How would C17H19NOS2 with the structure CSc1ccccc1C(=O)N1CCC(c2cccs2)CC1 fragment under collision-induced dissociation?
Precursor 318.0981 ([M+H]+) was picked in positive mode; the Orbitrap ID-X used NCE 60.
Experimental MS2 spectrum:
ProductMz    rel. int.    annotation
======================================
151.021      999          C8H7OS+
44.979       500          CHS+
123.026      205          C7H7S+
79.054       35           C6H7+
